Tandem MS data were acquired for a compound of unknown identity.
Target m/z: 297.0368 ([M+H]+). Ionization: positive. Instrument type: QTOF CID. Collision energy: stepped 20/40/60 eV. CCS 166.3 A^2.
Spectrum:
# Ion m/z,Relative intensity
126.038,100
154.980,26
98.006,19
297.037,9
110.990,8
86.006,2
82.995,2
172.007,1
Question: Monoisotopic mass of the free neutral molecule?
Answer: 296.0289
Question: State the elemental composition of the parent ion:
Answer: C12H13N2O3S2+
Question: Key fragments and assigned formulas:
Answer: 154.980 C6H3O3S+; 126.038 C6H8NS+; 110.990 C5H3OS+; 98.006 C4H4NS+
Question: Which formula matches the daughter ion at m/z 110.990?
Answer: C5H3OS+
Question: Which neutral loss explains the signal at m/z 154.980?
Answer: C6H10N2S
Question: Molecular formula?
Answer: C12H12N2O3S2
Question: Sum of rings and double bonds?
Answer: 8
Question: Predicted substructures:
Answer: carboxylic acid; amide; thiophene; thiazole
Question: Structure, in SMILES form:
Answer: CCC(NC(=O)c1ccc(C(=O)O)s1)c1nccs1
